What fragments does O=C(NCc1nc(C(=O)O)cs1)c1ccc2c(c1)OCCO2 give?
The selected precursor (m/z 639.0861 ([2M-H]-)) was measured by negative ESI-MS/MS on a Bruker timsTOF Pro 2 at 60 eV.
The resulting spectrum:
275.0494 1000; 234.0230 637; 202.0511 207
247.0184 78; 71.9912 69; 241.0620 63
112.0098 54; 111.0021 52; 97.9944 31
177.9977 25
CCS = 234.7
